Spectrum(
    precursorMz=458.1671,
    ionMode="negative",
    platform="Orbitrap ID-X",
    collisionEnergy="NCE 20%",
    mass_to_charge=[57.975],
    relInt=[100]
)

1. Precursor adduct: [M-H]-
2. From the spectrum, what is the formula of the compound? C22H26FN5O3S
3. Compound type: Benzene and substituted derivatives / Anilides
4. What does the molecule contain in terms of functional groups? amide, benzene ring, piperidine, aryl fluoride
5. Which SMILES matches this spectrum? CC1CCN(C(=O)C2CCCN(C(=O)c3nnc(C(=O)Nc4ccc(F)cc4)s3)C2)CC1
